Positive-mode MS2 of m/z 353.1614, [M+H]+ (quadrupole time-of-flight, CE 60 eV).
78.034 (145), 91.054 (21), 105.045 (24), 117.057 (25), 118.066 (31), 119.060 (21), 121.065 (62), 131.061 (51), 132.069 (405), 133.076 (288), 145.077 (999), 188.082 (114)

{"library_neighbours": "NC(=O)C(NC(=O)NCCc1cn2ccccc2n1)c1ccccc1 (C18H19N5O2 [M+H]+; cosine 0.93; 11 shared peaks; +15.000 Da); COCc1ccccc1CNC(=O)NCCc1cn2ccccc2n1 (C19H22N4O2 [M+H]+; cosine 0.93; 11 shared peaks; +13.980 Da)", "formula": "C19H20N4O3", "precursor_ion": "C19H21N4O3+", "fragments": "188.082 C10H10N3O+, 145.077 C9H9N2+, 133.076 C8H9N2+, 132.069 C8H8N2+, 121.065 C8H9O+", "smiles": "COC(=O)c1ccc(CNC(=O)NCCc2cn3ccccc3n2)cc1", "name": "methyl 4-({[(2-{imidazo[1,2-a]pyridin-2-yl}ethyl)carbamoyl]amino}methyl)benzoate"}
